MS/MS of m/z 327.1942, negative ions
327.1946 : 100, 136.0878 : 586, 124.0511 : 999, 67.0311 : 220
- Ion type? [M-H]-
- MolecularFormula: C17H24N6O
- Ion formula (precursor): C17H23N6O-
- Annotated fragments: 136.0878 C7H10N3-; 124.0511 C5H6N3O-; 67.0311 C3H3N2-
- Putative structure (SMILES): CNC(=O)c1ccn(C2CCCN(c3ccnc(C(C)C)n3)C2)n1
- Instrument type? Bruker timsTOF Pro 2
- Which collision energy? 20 eV
- Collision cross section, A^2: 185.2
